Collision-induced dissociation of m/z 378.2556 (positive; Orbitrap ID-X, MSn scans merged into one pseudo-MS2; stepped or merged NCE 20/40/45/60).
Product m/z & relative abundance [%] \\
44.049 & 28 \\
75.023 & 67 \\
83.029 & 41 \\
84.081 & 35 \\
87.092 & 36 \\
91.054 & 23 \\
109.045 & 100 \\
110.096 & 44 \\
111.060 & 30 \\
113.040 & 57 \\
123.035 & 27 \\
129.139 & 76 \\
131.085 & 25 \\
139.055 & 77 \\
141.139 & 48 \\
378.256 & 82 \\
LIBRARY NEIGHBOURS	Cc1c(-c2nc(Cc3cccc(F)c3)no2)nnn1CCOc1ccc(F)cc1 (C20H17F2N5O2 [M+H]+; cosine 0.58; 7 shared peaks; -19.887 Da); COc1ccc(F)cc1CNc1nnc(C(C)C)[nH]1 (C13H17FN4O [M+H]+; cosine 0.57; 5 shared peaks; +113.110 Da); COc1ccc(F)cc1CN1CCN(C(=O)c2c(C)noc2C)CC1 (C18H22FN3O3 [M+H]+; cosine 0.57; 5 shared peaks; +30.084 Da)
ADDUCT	[M+H]+
CANDIDATE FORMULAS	C23H36ClNO (-0.6 ppm), C21H32FN3O2 (+1.2 ppm), C16H32F5N3O (+4.7 ppm); 13 CHNOPSFCl formulas within 5 ppm
FORMULA	C21H32FN3O2
FRAGMENTS	139.055 C8H8FO+; 129.139 C7H17N2+; 113.040 C6H6FO+; 109.045 C7H6F+; 75.023 C6H3+
SMILES	CC(Oc1cccc(F)c1)C(=O)N1CCC(N2CCN(C(C)C)CC2)CC1
